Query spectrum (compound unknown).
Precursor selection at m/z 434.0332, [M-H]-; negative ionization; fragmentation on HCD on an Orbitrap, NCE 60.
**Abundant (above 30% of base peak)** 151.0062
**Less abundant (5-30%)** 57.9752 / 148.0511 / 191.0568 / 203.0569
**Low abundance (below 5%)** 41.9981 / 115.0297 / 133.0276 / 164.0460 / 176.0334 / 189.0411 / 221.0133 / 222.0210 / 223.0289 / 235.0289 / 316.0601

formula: C17H14ClN5O5S
smiles: O=C(O)CCc1nc2c(=O)[nH]c(SCC(=O)Nc3cccc(Cl)c3)nc2[nH]c1=O
